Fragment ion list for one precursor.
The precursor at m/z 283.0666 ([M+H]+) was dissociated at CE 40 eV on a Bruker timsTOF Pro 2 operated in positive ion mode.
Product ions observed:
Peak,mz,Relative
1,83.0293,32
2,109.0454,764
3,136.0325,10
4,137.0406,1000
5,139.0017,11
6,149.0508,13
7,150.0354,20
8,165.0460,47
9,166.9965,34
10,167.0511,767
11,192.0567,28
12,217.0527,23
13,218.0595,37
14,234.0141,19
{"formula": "C11H11FN4O2S", "rdbe": "8", "smiles": "C(=O)(OC)c1cc(F)ccc1CSc1nnc(N)[nH]1"}
